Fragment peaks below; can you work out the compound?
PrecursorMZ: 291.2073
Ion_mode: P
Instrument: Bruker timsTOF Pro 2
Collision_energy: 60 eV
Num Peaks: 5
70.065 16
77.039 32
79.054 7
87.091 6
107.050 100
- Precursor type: [M+H]+
- Neutral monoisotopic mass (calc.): 290.1994
- What's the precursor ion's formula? C17H27N2O2+
- What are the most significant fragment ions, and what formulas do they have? 107.050 C7H7O+; 77.039 C6H5+; 70.065 C4H8N+
- Peak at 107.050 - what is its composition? C7H7O+
- Precursor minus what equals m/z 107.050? C10H20N2O
- Notable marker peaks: 107.050 = hydroxybenzyl; 77.039 = phenyl; 70.065 = pyrrolinium (proline/pyrrolidine immonium)
- Predicted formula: C17H26N2O2
- How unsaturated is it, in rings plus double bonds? 6
- Tentative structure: CCC(=O)N1CCC(NC(C)CCc2ccc(O)cc2)C1
